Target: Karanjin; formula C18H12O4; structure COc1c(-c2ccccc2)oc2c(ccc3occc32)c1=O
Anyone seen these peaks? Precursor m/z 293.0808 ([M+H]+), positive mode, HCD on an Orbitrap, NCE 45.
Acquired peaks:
105.0332 3
194.0723 4
221.0596 6
249.0543 2 C16H9O3+
250.0623 18 C16H10O3+
277.0495 100 C17H9O4+
278.0573 86 C17H10O4+
293.0809 21 C18H13O4+
